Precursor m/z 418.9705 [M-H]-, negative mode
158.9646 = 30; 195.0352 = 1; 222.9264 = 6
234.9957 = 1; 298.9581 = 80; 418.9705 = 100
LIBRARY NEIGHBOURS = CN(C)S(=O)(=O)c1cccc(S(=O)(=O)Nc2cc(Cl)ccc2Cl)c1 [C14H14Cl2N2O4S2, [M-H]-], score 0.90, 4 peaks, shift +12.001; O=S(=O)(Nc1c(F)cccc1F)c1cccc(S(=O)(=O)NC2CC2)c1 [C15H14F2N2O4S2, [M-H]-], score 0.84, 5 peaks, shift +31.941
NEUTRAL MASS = 419.9772
FORMULA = C15H14Cl2N2O4S2
SMILES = O=S(=O)(Nc1cc(Cl)ccc1Cl)c1cccc(S(=O)(=O)NC2CC2)c1
INSTRUMENT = Bruker timsTOF Pro 2
COLLISION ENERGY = 20/40/60 eV combined
CCS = 179.6
